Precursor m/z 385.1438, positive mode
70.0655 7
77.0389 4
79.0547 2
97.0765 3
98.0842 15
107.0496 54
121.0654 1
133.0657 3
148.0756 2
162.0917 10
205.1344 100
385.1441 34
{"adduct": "[M+H]+", "formula": "C20H21ClN4O2", "precursor_ion": "C20H22ClN4O2+", "diagnostic_ions": "77.0389 = phenyl", "groups": "phenol, tertiary amine, benzene ring, piperazine, aryl chloride", "smiles": "Oc1cccc(CN2CCN(Cc3nnc(-c4ccccc4Cl)o3)CC2)c1", "instrument": "Bruker timsTOF Pro 2", "collision_energy": "20/40/60 eV combined", "ccs": "190.5"}
